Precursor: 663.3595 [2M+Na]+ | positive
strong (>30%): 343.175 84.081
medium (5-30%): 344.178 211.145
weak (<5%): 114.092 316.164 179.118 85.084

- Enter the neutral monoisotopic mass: 320.1848
- Elemental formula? C16H24N4O3
- Give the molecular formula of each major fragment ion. 343.175 C16H24N4NaO3+, 114.092 C6H12NO+, 84.081 C5H10N+
- Inferred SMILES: COC1CC(C(=O)N2CCCC2)N(Cc2noc(C3CC3)n2)C1
- Which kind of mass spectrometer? Bruker timsTOF Pro 2
- Which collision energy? 60 eV
- Collision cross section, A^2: 244.2
